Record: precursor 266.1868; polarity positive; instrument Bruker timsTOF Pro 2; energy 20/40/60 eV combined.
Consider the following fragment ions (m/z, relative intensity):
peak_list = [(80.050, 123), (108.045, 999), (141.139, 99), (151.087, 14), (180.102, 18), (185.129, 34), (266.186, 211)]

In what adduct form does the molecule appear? [M+H]+
What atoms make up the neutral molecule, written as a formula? C14H23N3O2
Give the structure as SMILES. CCC(O)CN1CCN(C(=O)c2cccn2C)CC1
